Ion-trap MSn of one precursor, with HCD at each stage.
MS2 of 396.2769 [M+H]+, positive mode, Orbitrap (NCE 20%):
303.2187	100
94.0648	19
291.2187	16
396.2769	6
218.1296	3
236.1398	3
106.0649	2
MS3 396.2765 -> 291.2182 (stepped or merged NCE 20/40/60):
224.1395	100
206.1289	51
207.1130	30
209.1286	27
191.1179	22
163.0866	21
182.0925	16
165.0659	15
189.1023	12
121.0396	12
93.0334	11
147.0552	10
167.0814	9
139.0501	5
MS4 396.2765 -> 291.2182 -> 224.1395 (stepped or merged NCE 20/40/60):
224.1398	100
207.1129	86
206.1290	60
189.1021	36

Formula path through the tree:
C23H34N5O+ -(C7H7N)-> C16H27N4O+
Question: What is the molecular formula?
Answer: C23H33N5O
Question: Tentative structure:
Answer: CCCn1nc(C(=O)N2CCCCC2)c2c1CCC(NCCc1ccncc1)C2
